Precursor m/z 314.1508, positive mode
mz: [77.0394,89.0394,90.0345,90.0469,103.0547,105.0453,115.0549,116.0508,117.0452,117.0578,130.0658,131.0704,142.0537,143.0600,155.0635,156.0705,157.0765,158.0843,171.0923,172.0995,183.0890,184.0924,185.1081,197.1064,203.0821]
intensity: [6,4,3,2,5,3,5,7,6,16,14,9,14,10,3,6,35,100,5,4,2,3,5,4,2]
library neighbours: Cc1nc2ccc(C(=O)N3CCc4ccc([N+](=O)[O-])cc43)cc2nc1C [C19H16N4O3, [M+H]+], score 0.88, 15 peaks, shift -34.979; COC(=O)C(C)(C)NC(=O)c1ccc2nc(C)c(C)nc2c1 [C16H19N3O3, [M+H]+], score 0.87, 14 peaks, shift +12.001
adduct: [M+H]+
neutral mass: 313.1426
formula: C17H19N3O3
fragments: 158.0843 C10H10N2+; 157.0765 C10H9N2+; 156.0705 C10H8N2+; 143.0600 C9H7N2+; 142.0537 C9H6N2+
smiles: Cc1nc2ccc(C(=O)N(C3CC3)C(C)C(=O)O)cc2nc1C
instrument: Bruker timsTOF Pro 2
collision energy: 60 eV
ccs: 179.6
